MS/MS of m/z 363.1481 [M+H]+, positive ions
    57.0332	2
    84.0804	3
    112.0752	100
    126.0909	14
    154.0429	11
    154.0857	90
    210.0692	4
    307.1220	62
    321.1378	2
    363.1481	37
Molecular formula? C17H22N4O3S. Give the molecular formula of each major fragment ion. 307.1220 C14H19N4O2S+; 154.0857 C8H12NO2+; 154.0429 C6H8N3S+; 126.0909 C7H12NO+; 112.0752 C6H10NO+. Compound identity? 1-ACETYL-N-[5-(5-ETHYL-1,3,4-OXADIAZOL-2-YL)-2-METHYLTHIOPHEN-3-YL]PIPERIDINE-4-CARBOXAMIDE. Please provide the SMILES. CCc1nnc(-c2cc(NC(=O)C3CCN(C(C)=O)CC3)c(C)s2)o1. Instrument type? Orbitrap ID-X. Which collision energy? NCE 20.
